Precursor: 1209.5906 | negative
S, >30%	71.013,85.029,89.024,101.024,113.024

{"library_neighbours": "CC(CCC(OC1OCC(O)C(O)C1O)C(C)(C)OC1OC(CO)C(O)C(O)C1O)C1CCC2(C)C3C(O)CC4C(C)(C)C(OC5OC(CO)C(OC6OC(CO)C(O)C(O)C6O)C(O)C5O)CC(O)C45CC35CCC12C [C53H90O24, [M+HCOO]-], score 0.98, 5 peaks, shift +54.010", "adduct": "[M+HCOO]-", "neutral_mass": "1164.5928", "formula": "C56H92O25", "precursor_ion": "C57H93O27-", "fragments": "113.024 C5H5O3-, 101.024 C4H5O3-, 89.024 C3H5O3-, 85.029 C4H5O2-, 71.013 C3H3O2-", "diagnostic_ions": "113.024 = hexuronic-acid or hexose ring fragment", "smiles": "CC1CCC2(OC1)OC1CC3C4CC=C5CC(OCCC(COC6OC(CO)C(OC7OC(CO)C(O)C(O)C7O)C(O)C6O)COC6OC(CO)C(OC7OC(CO)C(O)C(O)C7O)C(O)C6O)CCC5(C)C4CCC3(C)C1C2C", "name": "Glyco-diosgenin", "instrument": "Orbitrap ID-X", "collision_energy": "60% (normalized)"}
